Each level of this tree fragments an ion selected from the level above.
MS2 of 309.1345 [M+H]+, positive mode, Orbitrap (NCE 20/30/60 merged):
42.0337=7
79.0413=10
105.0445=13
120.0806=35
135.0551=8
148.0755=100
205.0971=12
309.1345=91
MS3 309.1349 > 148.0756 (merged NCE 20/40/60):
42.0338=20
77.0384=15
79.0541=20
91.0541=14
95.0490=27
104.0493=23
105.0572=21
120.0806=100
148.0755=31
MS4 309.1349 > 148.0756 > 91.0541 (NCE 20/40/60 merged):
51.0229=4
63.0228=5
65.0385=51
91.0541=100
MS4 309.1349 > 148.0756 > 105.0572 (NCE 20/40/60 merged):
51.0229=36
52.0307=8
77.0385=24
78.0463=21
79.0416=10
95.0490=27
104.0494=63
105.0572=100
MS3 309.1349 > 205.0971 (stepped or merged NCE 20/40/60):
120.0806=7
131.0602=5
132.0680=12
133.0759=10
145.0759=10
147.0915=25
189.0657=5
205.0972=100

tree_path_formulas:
C17H17N4O2+ -(C8H7N3O)-> C9H10NO+ -(C2H3NO)-> C7H7+
C17H17N4O2+ -(C8H7N3O)-> C9H10NO+ -(C2H3O)-> C7H7N+
- Empirical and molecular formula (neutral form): C17H16N4O2
- Proposed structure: CN(C)c1cccc(C(=O)Nc2cc(-c3cccnc3)no2)c1
- Best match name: 3-(DIMETHYLAMINO)-N-[3-(PYRIDIN-3-YL)-1,2-OXAZOL-5-YL]BENZAMIDE
